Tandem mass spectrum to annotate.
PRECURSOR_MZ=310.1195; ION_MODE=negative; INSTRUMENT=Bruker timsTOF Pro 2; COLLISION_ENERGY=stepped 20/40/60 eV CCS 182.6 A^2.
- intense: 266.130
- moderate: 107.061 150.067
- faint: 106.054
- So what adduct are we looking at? [M-H]-
- What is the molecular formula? C17H17N3O3
- Propose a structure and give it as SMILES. O=C(NC1CC(C(=O)O)c2ccccc21)c1c[nH]c(C2CC2)n1
